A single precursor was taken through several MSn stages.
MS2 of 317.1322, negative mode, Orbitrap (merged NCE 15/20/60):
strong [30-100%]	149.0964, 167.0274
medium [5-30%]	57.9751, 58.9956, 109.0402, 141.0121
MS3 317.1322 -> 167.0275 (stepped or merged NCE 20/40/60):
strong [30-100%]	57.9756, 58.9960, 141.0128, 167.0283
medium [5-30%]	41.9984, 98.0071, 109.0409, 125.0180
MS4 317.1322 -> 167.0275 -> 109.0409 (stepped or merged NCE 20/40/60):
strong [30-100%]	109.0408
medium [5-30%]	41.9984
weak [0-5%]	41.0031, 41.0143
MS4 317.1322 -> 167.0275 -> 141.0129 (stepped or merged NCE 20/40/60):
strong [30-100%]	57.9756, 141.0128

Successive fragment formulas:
C17H21N2O2S- -(C10H14O)-> C7H7N2OS- -(C2H2S)-> C5H5N2O-
C17H21N2O2S- -(C10H14O)-> C7H7N2OS- -(C2H2)-> C5H5N2OS-
ADDUCT: [M-H]-
FORMULA: C17H22N2O2S
SMILES: Cc1ccc(C(C)C)c(OCCSc2nc(=O)cc(C)[nH]2)c1
